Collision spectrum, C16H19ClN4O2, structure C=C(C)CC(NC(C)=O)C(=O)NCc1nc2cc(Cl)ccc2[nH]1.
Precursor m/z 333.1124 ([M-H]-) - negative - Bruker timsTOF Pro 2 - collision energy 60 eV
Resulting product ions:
strong (>30%): 151.0073 164.0154 180.0342
medium (5-30%): 115.0306 178.0179 144.0578
weak (<5%): 176.0020
